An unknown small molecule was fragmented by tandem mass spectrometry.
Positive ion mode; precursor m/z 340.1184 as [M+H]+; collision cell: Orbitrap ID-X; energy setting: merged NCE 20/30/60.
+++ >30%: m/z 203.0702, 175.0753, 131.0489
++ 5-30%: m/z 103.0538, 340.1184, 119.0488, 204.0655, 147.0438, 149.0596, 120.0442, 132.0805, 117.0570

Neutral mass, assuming [M+H]+: 340.1184 - 1.0073 = 339.1111 Da.
The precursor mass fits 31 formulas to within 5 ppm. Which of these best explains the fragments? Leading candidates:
C12H17N7O3S -0.7 ppm, 100%
C19H17NO5 +1.3 ppm, 100%
C16H18FNO6 -2.0 ppm, 100%
C14H18ClN5O3 +3.9 ppm, 100%
C13H18N5O4P +4.4 ppm, 100%
Coverage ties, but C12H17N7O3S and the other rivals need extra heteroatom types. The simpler C19H17NO5 is right (+1.3 ppm; RDBE 12).
The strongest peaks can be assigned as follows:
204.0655 C11H10NO3+, loss of C8H8O2
203.0702 C12H11O3+, loss of C7H7NO2
175.0753 C11H11O2+, loss of C8H7NO3
147.0438 C9H7O2+, loss of C10H11NO3
131.0489 C9H7O+, loss of C10H11NO4
119.0488 C8H7O+, loss of C11H11NO4
103.0538 C8H7+, loss of C11H11NO5
Each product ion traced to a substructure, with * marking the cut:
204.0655 *C1CC1C(=O)Nc1ccc(C(=O)O)cc1
203.0702 *C(=O)C1CC1c1ccc2c(c1)OCCO2
175.0753 *C1CC1c1ccc2c(c1)OCCO2
147.0438 *C(*)c1ccc2c(c1)OCCO2
Formula C19H17NO5 - structure O=C(O)c1ccc(NC(=O)C2CC2c2ccc3c(c2)OCCO3)cc1.
